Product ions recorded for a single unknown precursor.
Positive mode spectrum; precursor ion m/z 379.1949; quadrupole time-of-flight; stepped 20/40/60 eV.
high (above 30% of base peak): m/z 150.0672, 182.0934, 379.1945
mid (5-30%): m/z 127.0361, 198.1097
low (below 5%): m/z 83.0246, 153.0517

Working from [M+H]+: M = 379.1949 - 1.0073 = 378.1876 Da.
Of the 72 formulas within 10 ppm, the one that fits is C19H24F2N4O2 (+2.4 ppm, RDBE 9).
Identify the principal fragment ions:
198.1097 C11H14F2N+, loss of C8H11N3O2
182.0934 C8H12N3O2+, loss of C11H13F2N
127.0361 C7H5F2+, loss of C12H20N4O2
Fragments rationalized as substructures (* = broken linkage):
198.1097 *N1CCCC(c2cc(F)ccc2F)C1
182.0934 *C(=O)Nc1cc(CCOC)nn1C
127.0361 *C(*)c1cc(F)ccc1F
Identification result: 3-(2,5-difluorophenyl)-N-[3-(2-methoxyethyl)-1-methyl-1H-pyrazol-5-yl]piperidine-1-carboxamide (C19H24F2N4O2) with SMILES Fc1ccc(F)cc1C1CCCN(C(=O)Nc2cc(CCOC)nn2C)C1.
Without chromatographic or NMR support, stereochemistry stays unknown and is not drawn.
